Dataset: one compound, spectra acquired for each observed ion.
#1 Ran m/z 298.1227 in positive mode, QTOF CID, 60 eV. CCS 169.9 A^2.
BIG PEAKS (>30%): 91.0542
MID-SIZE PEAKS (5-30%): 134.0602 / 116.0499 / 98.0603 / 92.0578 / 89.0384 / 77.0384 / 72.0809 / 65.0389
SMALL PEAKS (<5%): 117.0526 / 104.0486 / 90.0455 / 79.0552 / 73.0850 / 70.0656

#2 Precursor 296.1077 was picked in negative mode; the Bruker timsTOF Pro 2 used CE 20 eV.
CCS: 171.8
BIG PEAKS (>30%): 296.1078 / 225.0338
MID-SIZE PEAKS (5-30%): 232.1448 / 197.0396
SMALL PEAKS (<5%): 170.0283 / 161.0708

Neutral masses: 297.1154 from 298.1227 as [M+H]+, 297.1150 from 296.1077 as [M-H]-.
{"formula": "C13H19N3O3S", "fragments": "from the [M-H]- precursor, 225.0338 C9H9N2O3S-, 197.0396 C8H9N2O2S-, 170.0283 C7H8NO2S-", "name": "N-{[3-(methylsulfamoyl)phenyl]methyl}pyrrolidine-1-carboxamide", "smiles": "CNS(=O)(=O)c1cccc(CNC(=O)N2CCCC2)c1"}
